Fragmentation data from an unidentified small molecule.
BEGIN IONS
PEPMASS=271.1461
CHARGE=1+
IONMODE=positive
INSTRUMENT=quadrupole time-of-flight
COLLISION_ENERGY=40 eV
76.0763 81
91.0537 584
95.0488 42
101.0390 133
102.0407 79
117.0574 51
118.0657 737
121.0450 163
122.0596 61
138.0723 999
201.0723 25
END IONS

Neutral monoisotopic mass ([M+H]+): 271.1461 - 1.0073 = 270.1388 Da
Taking C13H19FN2O3 from the 20 candidates at 10 ppm (+3.2 ppm error, RDBE 5).
Formulas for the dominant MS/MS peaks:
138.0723 C8H9FN+, loss of C5H11NO3
121.0450 C8H6F+, loss of C5H14N2O3
117.0574 C8H7N+, loss of C5H13FNO3
101.0390 C8H5+, loss of C5H15FN2O3
91.0537 C7H7+, loss of C6H13FN2O3; benzyl/tropylium
76.0763 C3H10NO+, loss of C10H10FNO2
Substructure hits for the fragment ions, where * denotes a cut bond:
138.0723 *NCC(*)c1ccc(F)cc1
121.0450 *CC(*)c1ccc(F)cc1
76.0763 *NC(C)CO
In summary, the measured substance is COC(CNC(=O)NC(C)CO)c1ccc(F)cc1, of composition C13H19FN2O3.
